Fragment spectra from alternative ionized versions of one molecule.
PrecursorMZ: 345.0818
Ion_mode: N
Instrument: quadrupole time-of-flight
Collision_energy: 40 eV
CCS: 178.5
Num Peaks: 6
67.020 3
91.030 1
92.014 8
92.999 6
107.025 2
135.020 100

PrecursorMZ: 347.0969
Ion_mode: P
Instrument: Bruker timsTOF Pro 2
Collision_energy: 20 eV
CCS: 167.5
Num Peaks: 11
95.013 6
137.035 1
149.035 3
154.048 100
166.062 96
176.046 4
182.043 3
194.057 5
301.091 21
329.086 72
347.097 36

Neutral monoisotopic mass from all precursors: 346.0891 from 345.0818 as [M-H]-, 346.0896 from 347.0969 as [M+H]+.
Formula: C13H13F3N4O4
Fragments: from the [M-H]- precursor, 135.020 C6H3N2O2-, 92.014 C5H2NO-
Smiles: CC(C)(NC(=O)C(F)(F)F)C(=O)NCc1noc(-c2ccco2)n1
